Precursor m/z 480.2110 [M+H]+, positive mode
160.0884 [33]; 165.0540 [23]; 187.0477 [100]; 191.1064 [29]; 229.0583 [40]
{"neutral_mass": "479.2032", "formula": "C24H28F3N3O4", "fragments": "229.0583 C10H8F3N2O+; 191.1064 C12H15O2+; 187.0477 C8H6F3N2+", "smiles": "COc1ccc(C2CCCN2C(=O)Nc2cc(C(F)(F)F)ccc2N2CCOCC2)cc1OC", "instrument": "Orbitrap ID-X", "collision_energy": "NCE 60%"}
